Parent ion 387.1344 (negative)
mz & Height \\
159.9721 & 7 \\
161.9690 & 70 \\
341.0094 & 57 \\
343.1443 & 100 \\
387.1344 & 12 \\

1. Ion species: [M-H]-
2. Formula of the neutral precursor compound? C23H20N2O4
3. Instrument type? Orbitrap ID-X
4. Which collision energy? 20% (normalized)
